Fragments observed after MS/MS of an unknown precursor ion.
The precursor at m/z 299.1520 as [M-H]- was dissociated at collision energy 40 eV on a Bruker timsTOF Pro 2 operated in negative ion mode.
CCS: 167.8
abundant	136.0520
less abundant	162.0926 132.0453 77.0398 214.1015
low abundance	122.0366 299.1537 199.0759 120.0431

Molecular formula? C16H20N4O2. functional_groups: amide, benzene ring, pyrazole. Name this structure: N1-(3,5-dimethyl-1H-pyrazol-4-yl)-N3-propylbenzene-1,3-dicarboxamide. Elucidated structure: CCCNC(=O)c1cccc(C(=O)Nc2c(C)n[nH]c2C)c1.
